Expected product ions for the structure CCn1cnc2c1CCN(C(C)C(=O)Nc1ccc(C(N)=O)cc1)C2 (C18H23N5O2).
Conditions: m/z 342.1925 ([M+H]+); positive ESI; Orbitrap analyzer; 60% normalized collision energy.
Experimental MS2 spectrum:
44.0493 | 0.16 / 56.0492 | 0.14 / 68.0491 | 0.02 / 94.0522 | 0.02 / 95.0600 | 0.43 / 123.0913 | 1.00 / 149.0705 | 0.24
